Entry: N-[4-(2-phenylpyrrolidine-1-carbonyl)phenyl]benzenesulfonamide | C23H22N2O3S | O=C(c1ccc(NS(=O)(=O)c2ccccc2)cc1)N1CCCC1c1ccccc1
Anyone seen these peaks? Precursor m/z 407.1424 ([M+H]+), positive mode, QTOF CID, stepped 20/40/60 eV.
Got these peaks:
small peaks (<5%) | 116.063 [C9H8+] 125.006 [C6H5OS+] 129.070 [C10H9+] 141.001 [C6H5O2S+] 148.113 [C10H14N+]
mid-size peaks (5-30%) | 77.039 [C6H5+] 91.042 [C6H5N+] 91.055 [C7H7+] 119.037 [C7H5NO+] 131.086 [C10H11+]
big peaks (>30%) | 260.038 [C13H10NO3S+] 407.143 [C23H23N2O3S+]
CCS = 204.2
